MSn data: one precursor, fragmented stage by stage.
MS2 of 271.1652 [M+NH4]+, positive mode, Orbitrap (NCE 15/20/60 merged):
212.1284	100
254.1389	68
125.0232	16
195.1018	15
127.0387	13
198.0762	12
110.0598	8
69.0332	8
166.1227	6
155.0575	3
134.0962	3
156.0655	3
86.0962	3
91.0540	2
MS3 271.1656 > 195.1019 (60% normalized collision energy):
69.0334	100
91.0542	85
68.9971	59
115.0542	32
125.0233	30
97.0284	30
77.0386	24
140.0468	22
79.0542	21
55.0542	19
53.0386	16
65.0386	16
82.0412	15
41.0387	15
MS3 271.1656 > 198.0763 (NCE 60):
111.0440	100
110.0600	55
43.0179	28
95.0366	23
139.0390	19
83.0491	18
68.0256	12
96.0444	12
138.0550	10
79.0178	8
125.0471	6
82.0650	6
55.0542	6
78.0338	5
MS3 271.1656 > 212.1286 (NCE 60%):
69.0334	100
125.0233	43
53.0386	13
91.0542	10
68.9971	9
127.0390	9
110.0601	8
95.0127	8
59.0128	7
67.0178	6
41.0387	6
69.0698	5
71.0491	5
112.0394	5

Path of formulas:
C13H23N2O4+ -(C2H8N2O)-> C11H15O3+
C13H23N2O4+ -(C4H11N)-> C9H12NO4+
C13H23N2O4+ -(C2H5NO)-> C11H18NO3+
1. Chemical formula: C13H19NO4
2. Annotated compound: Campyrone A
3. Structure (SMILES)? C(C)(=O)NC(c1cc(OC)cc(=O)o1)C(C)CC
4. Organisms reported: Aspergillus niger
